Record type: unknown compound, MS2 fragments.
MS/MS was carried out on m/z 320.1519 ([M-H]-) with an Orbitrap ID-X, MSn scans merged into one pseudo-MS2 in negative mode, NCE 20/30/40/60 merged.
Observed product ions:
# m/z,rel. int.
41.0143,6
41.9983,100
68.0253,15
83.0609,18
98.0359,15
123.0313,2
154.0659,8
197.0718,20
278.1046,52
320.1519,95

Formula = C18H19N5O
Smiles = CC(C)n1ncnc1CNC(=O)c1cncc(-c2ccccc2)c1
